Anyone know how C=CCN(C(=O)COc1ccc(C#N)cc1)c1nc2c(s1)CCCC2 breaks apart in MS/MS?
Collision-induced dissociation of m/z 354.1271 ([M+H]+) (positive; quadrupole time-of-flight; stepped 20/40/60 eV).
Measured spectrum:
• 354.128 = 1000 "C19H20N3O2S+"
• 235.091 = 119 "C12H15N2OS+"
• 207.096 = 94 "C11H15N2S+"
• 193.081 = 145 "C10H13N2S+"
• 181.045 = 344 "C8H9N2OS+"
• 167.066 = 229 "C8H11N2S+"
• 166.064 = 82
• 154.057 = 129 "C7H10N2S+"
